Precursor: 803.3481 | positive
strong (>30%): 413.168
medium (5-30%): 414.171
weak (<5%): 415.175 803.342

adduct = [2M+Na]+
formula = C20H26N2O6
instrument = Bruker timsTOF Pro 2
collision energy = 20 eV
ccs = 272.5
